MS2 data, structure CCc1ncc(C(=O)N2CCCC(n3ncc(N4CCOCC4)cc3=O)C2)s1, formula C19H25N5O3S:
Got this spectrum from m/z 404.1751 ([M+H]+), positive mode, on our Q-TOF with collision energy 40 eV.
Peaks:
- 140.0173 1.000 C6H6NOS+
- 223.0911 0.361 C11H15N2OS+
- 112.0225 0.216 C5H6NS+
- 182.0936 0.184 C8H12N3O2+
- 291.1461 0.169 C14H19N4O3+
- 404.1769 0.144 C19H26N5O3S+
- 321.1026 0.036
- 169.0437 0.027 C7H9N2OS+
